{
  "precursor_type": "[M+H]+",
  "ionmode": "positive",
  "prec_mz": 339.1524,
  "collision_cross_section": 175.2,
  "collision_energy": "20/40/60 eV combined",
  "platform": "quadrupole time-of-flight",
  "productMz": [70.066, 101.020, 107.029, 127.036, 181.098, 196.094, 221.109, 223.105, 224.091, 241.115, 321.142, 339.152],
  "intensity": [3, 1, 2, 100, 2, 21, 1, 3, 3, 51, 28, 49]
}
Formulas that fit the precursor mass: C12H23F5N2OS (0.0 ppm), C17H20F2N2O3 (+2.7 ppm), C14H24ClF5O (+4.6 ppm), C16H22N2O6 (-7.9 ppm), C15H20ClFN6 (+8.6 ppm); 51 CHNOPSFCl formulas within 10 ppm. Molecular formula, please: C17H20F2N2O3. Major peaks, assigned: 321.142 C17H19F2N2O2+; 241.115 C12H15F2N2O+; 196.094 C11H12F2N+; 127.036 C7H5F2+; 70.066 C4H8N+. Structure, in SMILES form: O=C(NC1CCCN(Cc2ccc(F)cc2F)C1=O)C1CCOC1.
